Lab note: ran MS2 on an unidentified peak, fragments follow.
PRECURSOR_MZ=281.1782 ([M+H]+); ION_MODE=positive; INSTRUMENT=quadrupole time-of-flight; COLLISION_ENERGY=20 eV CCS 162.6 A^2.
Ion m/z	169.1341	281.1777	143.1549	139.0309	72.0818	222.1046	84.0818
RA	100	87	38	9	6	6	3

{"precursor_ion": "C14H22FN4O+", "formula": "C14H21FN4O", "groups": "tertiary amine; urea; pyridine; pyrrolidine; aryl fluoride", "smiles": "CCN(C)CC1CCN(C(=O)Nc2ccncc2F)C1"}
